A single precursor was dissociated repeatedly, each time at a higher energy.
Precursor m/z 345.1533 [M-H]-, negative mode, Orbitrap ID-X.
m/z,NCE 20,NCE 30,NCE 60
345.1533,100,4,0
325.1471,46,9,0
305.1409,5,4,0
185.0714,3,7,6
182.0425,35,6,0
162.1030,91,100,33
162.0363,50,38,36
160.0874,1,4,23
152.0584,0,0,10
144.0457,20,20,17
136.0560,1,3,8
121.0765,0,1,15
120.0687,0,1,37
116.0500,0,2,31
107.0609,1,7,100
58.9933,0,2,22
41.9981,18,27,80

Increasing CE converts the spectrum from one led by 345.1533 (C18H19F2N4O-) to one led by 107.0609 (C6H7N2-).
- Empirical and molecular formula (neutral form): C18H20F2N4O
- Molecular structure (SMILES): n1c(C2CC2)cc2n1CCN(C(=O)NC(c1ccccc1)C(F)F)C2
